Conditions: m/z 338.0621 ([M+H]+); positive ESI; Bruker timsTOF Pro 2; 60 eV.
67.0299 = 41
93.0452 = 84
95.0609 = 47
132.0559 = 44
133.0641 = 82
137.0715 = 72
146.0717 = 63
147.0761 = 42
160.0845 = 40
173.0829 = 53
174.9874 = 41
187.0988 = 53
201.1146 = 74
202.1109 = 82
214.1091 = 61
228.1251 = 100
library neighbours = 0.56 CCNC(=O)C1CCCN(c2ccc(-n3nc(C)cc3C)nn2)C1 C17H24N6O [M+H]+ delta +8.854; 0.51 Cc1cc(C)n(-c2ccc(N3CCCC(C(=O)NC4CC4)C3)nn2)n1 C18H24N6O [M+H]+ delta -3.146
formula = C13H16BrN5O
fragments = 228.1251 C12H14N5+; 214.1091 C11H12N5+; 202.1109 C10H12N5+; 146.0717 C8H8N3+; 93.0452 C5H5N2+
groups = morpholine, pyrazole, pyrimidine, aryl bromide
smiles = Cc1nn(-c2cc(N3CCOCC3)ncn2)c(C)c1Br
name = 4-[6-(4-bromo-3,5-dimethyl-1H-pyrazol-1-yl)pyrimidin-4-yl]morpholine
